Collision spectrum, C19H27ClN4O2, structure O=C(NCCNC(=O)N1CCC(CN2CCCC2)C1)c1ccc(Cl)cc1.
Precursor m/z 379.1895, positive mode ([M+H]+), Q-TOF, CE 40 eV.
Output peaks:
(84.0811 821) C5H10N+
(86.0969 43) C5H12N+
(138.9954 272) C7H4ClO+
(155.1552 999) C9H19N2+
(181.1345 341) C10H17N2O+
(224.1753 23) C12H22N3O+
